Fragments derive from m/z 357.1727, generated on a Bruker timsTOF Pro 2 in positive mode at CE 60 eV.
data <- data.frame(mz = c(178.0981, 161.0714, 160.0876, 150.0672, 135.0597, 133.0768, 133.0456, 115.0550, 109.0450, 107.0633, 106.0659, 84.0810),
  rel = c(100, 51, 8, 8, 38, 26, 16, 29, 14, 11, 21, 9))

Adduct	[M+H]+
Neutral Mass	356.1649
Precursor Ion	C19H22FN4O2+
Fragments	178.0981 C9H12N3O+; 161.0714 C9H9N2O+; 135.0597 C9H8F+
Formula	C19H21FN4O2
Rdbe	11
Smiles	NC(=O)c1cn[nH]c1C1CCCCN1C(=O)CC=Cc1cccc(F)c1
